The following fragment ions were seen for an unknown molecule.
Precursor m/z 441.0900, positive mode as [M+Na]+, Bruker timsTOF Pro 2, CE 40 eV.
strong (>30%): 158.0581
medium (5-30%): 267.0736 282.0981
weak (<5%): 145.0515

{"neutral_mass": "418.0999", "formula": "C20H19FN2O5S", "smiles": "COc1ccccc1N(CC(=O)NCc1ccco1)S(=O)(=O)c1ccc(F)cc1"}
